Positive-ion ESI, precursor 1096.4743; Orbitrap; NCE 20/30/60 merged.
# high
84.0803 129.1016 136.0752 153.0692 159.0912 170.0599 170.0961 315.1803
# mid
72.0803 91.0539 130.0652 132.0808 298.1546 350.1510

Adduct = [M+H]+
Neutral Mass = 1095.4670
Fragments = 170.0961 C12H12N+, 159.0912 C10H11N2+, 136.0752 C8H10NO+
Formula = C54H69N11O10S2
Class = Organic acids and derivatives > Carboxylic acids and derivatives > Amino acids, peptides, and analogues
Name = Lanreotide
Smiles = CC(C)C1NC(=O)C(CCCCN)NC(=O)C(Cc2c[nH]c3ccccc23)NC(=O)C(Cc2ccc(O)cc2)NC(=O)C(NC(=O)C(N)Cc2ccc3ccccc3c2)CSSCC(C(=O)NC(C(N)=O)C(C)O)NC1=O
